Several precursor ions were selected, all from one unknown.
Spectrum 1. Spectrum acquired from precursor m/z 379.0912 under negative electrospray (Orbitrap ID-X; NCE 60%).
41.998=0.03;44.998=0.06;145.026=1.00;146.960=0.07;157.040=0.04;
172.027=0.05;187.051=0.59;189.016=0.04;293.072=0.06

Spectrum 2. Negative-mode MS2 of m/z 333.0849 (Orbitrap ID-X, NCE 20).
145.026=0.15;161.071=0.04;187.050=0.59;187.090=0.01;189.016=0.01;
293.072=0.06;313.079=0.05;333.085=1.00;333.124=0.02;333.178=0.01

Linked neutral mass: 334.0930 from 379.0912 as [M+HCOO]-; 334.0922 from 333.0849 as [M-H]-
Which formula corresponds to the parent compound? C17H13F3N2O2. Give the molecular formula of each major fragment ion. from the [M+HCOO]- precursor, 293.072 C17H10FN2O2-; 187.051 C10H7N2O2-; 172.027 C9H4N2O2-; 145.026 C7H4F3-; 41.998 CNO-. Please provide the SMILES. N1(C)C(=O)Cc2cc(NC(=O)c3ccccc3C(F)(F)F)ccc21.
